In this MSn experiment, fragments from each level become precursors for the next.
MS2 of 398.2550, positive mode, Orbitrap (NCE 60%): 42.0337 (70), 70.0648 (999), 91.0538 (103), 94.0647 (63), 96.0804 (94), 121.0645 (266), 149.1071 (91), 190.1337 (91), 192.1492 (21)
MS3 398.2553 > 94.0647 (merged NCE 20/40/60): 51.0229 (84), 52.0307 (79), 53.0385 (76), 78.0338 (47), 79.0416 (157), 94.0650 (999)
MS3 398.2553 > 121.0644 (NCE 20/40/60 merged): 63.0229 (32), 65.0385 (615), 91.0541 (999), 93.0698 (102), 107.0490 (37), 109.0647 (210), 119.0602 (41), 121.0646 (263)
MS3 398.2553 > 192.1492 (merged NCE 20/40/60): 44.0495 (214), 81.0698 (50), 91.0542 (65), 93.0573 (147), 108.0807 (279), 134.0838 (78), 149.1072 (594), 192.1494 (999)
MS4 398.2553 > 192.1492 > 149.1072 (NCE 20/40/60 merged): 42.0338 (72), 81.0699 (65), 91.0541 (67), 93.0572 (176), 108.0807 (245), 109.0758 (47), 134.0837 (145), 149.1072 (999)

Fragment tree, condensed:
C22H32N5O2+ -(C16H24N4O2)-> C6H8N+
C22H32N5O2+ -(C14H23N5O)-> C8H9O+
C22H32N5O2+ -(C11H14N2O2)-> C11H18N3+ -(C2H5N)-> C9H13N2+
{"adduct": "[M+H]+", "formula": "C22H31N5O2", "smiles": "COc1ccccc1CNC(=O)CN1CCC(c2nc(C)n3c2CNCC3)CC1"}
